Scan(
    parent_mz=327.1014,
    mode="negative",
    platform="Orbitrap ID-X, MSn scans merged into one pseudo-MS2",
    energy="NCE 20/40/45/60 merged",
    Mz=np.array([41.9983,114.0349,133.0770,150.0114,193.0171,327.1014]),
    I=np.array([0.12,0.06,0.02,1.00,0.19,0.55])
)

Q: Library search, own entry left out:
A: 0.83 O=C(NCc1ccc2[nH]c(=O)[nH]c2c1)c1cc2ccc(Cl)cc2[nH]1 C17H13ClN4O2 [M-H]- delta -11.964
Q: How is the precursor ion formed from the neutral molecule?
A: [M-H]-
Q: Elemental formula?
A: C17H17ClN4O
Q: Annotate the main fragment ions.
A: 193.0171 C9H6ClN2O-, 150.0114 C8H5ClN-, 114.0349 C8H4N-, 41.9983 CNO-
Q: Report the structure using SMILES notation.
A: O=C(c1cc2cc(Cl)ccc2[nH]1)N1CCCCC1c1ncc[nH]1
